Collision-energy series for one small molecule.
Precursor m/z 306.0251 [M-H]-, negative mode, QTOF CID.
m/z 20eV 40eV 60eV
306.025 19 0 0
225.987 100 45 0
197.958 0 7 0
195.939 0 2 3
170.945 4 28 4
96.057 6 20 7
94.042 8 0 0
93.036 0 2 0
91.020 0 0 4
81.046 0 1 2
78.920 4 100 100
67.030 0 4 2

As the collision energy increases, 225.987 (C9H9BrNO-) gives way to 78.920 (Br-) as the dominant ion.
{"fragments": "225.987 C9H9BrNO-, 170.945 C6H4BrO-, 96.057 C4H6N3-, 78.920 Br-", "formula": "C13H14BrN3O", "smiles": "c1(CNC2CCOc3c(Br)cccc32)cc[nH]n1"}
